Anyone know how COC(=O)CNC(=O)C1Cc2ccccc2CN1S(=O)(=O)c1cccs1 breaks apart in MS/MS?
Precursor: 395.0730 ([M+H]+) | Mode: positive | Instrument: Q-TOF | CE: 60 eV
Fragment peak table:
strong (>30%): 146.958 [C4H3O2S2+] 130.066 [C9H8N+] 98.990
medium (5-30%): 82.995 [C4H3S+] 148.953 132.081 [C9H10N+] 103.055 [C8H7+]
weak (<5%): 70.995
